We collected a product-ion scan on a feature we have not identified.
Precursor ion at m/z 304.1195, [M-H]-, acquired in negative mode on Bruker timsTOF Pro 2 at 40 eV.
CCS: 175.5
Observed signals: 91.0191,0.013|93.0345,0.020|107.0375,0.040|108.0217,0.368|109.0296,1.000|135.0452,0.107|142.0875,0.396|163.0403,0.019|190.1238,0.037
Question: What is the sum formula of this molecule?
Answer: C16H19NO5
Question: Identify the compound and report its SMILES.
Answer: O=C(NC1(C(=O)O)CCCCC1)C1COc2ccccc2O1
